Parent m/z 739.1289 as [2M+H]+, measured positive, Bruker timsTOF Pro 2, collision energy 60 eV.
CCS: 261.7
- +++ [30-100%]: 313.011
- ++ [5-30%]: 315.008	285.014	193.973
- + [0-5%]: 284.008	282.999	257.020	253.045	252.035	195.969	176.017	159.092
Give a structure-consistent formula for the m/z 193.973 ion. C8H4NOS2+. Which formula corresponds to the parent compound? C18H15N3O2S2. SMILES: O=C(NC1CC1)c1cccc(NC(=O)c2csc(-c3cccs3)n2)c1.
